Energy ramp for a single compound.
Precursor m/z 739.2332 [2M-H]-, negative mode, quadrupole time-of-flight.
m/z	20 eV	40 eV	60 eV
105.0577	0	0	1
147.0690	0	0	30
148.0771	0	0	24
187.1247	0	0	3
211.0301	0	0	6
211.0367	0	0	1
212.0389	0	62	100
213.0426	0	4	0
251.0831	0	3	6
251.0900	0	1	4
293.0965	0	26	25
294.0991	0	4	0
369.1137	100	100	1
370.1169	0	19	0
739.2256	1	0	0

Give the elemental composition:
C16H22N2O6S
Report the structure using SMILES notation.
COCC1(C(=O)O)CCCN1S(=O)(=O)c1ccc(C)c(NC(C)=O)c1
